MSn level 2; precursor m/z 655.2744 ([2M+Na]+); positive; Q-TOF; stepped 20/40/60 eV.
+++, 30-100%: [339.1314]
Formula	C17H20N2O4
Precursor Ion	C34H40N4NaO8+
Fragments	339.1314 C17H20N2NaO4+
